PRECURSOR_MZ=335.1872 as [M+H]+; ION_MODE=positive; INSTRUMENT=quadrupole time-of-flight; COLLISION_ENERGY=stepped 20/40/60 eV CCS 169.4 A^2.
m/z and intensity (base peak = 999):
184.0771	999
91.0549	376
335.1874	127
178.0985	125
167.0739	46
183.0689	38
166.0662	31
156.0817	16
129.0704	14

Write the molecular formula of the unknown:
C20H22N4O
Determine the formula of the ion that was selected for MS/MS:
C20H23N4O+
Index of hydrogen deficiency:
12
Please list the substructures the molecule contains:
amide; benzene ring; piperidine; pyrazole
Predicted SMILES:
O=C(c1cccn1Cc1ccccc1)N1CCCC(n2cccn2)C1
